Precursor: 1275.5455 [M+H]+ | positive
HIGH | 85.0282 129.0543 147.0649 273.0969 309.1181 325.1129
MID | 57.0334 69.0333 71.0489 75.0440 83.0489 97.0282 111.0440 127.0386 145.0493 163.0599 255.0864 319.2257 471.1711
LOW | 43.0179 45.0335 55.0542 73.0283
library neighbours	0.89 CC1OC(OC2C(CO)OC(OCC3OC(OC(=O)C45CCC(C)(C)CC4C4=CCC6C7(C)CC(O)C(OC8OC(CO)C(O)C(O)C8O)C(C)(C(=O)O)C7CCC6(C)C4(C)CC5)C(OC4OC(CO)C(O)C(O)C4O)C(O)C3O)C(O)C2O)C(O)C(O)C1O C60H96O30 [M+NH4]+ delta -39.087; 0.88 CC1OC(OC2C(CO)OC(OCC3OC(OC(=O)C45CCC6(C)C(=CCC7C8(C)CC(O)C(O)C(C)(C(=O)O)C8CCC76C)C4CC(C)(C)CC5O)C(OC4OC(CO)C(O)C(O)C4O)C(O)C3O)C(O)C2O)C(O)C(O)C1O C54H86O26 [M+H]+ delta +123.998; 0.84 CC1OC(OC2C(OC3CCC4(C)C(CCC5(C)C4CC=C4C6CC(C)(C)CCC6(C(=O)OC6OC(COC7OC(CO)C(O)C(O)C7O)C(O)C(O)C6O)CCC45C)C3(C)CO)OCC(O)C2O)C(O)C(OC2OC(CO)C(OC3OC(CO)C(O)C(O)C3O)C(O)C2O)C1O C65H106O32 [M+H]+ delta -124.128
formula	C56H90O32
fragments	147.0649 C6H11O4+; 129.0543 C6H9O3+; 85.0282 C4H5O2+
smiles	C=C1CC23CCC4C(C)(C(=O)OC5OC(CO)C(O)C(OC6OC(CO)C(O)C(O)C6O)C5OC5OC(C)C(O)C(O)C5O)CCCC4(C)C2CCC1(OC1OC(CO)C(O)C(OC2OC(CO)C(O)C(O)C2O)C1OC1OC(CO)C(O)C(O)C1O)C3
name	Rebaudioside n
instrument	Orbitrap ID-X, MSn scans merged into one pseudo-MS2
collision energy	stepped or merged NCE 15/20/40/60
